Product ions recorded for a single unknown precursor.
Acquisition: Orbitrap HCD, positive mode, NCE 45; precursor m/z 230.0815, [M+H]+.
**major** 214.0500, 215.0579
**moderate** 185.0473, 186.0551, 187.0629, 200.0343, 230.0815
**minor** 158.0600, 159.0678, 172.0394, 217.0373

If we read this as [M+H]+, the neutral should be 230.0815 - 1.0073 = 229.0742 Da.
With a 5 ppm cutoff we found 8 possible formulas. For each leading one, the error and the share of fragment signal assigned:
C5H13ClFN5O2 +0.2 ppm, 97%
C13H11NO3 +1.4 ppm, 99%
C11H13F2NS +2.4 ppm, 69%
Result: C13H11NO3 (+1.4 ppm, RDBE 9). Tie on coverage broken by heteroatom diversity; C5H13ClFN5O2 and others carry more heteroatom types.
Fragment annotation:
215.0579 C12H9NO3+, loss of a methyl radical (CH3)
214.0500 C12H8NO3+, loss of CH4
187.0629 C11H9NO2+, loss of C2H3O
186.0551 C11H8NO2+, loss of C2H4O
185.0473 C11H7NO2+, loss of C2H5O
Superclass/class: Organoheterocyclic compounds > Quinolines and derivatives > Furanoquinolines
The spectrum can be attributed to Pteleine, C13H11NO3, COc1ccc2nc3occc3c(OC)c2c1.
